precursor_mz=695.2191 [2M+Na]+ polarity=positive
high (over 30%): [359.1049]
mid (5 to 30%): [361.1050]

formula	C16H20N2O4S
precursor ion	C32H40N4NaO8S2+
instrument	Bruker timsTOF Pro 2
collision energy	20 eV
ccs	254.1
